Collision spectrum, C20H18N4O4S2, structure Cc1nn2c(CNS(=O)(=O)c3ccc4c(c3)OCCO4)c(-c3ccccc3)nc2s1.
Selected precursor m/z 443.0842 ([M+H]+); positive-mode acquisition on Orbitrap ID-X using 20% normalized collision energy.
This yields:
large, 30-100%	443.0833
medium, 5-30%	228.0589; 216.0590
